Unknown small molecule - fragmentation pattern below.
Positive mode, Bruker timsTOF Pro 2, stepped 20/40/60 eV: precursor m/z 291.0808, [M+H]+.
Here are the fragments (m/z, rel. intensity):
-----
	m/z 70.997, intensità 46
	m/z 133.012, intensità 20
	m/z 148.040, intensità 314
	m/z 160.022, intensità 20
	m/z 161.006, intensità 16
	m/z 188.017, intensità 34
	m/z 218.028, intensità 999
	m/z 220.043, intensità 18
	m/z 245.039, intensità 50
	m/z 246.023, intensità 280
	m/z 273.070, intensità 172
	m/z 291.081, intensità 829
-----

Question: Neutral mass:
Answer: 290.0725
Question: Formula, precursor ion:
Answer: C14H15N2O3S+
Question: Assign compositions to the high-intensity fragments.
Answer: 273.070 C14H13N2O2S+, 246.023 C12H8NO3S+, 245.039 C12H9N2O2S+, 218.028 C11H8NO2S+, 188.017 C10H6NOS+
Question: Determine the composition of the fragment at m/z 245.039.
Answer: C12H9N2O2S+
Question: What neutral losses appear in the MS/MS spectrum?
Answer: H2O (water) to 273.070, C2H7N (dimethylamine or ethylamine) to 246.023
Question: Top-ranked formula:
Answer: C14H14N2O3S
Question: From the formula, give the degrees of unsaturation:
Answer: 9
Question: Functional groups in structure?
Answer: amide; benzene ring; thiazole
Question: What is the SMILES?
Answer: CCNC(=O)Cc1csc(-c2ccc3c(c2)OCO3)n1
